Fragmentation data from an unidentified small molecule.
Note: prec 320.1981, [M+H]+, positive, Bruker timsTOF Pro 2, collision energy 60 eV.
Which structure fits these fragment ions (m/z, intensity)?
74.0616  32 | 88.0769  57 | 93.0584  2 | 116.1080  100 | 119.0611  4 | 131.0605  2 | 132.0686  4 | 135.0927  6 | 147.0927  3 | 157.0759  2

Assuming [M+H]+, what neutral mass results? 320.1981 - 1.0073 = 319.1908 Da.
How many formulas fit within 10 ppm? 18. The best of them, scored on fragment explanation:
C10H25N9OS +1.7 ppm, 51%
C17H25N3O3 +3.9 ppm, 56%
C11H26N7O2P +7.1 ppm, 51%
C12H23F2N7O -7.5 ppm, 53%
C10H22FN9O2 +8.7 ppm, 53%
Chosen: C17H25N3O3. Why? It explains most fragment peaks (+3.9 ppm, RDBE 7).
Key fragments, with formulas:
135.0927 C8H11N2+, loss of C9H15NO3
132.0686 C8H8N2+, loss of C9H18NO3
119.0611 C7H7N2+, loss of C10H19NO3
116.1080 C6H14NO+, loss of C11H12N2O2
88.0769 C4H10NO+, loss of C13H16N2O2
74.0616 C3H8NO+, loss of C14H18N2O2
Fragment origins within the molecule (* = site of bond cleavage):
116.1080 *CN(CCC)CCO
Best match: CCCN(CCO)CC(=O)N1c2ccccc2NC(=O)CC1C [C17H25N3O3]
